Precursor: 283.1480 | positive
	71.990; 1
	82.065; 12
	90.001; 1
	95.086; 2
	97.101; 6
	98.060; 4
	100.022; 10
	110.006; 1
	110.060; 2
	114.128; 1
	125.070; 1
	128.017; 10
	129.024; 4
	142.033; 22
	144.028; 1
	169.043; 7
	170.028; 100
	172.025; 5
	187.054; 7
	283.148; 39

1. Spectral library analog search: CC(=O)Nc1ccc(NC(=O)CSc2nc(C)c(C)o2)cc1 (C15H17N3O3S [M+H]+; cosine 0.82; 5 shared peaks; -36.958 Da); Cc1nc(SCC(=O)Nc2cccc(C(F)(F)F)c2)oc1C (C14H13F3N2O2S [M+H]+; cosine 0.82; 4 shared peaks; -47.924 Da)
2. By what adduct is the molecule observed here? [M+H]+
3. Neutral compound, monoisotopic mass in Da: 282.1402
4. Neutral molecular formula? C14H22N2O2S
5. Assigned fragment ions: 170.028 C7H8NO2S+, 142.033 C6H8NOS+, 128.017 C5H6NOS+, 100.022 C4H6NS+, 82.065 C5H8N+
6. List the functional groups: amide, thioether
7. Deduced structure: Cc1nc(SCC(=O)NC2CCC(C)CC2)oc1C
8. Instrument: Bruker timsTOF Pro 2
9. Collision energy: stepped 20/40/60 eV
10. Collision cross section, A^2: 171.4
